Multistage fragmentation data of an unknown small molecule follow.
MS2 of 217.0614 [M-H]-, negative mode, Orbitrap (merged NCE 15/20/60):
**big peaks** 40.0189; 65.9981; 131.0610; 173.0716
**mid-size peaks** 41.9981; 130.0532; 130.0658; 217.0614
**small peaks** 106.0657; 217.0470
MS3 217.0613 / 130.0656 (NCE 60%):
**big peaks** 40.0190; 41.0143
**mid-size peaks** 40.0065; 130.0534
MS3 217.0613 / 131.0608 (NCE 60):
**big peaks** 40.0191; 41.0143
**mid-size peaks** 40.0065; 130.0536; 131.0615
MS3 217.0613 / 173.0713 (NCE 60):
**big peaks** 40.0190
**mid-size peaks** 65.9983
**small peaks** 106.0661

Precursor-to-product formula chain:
C11H9N2O3-, minus C3H2O3 gives C8H7N2-
C11H9N2O3-, minus CO2 gives C10H9N2O-
What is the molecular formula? C11H10N2O3. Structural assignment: O=c1cc(C(=O)O)[nH]n1-c1ccc(C)cc1.
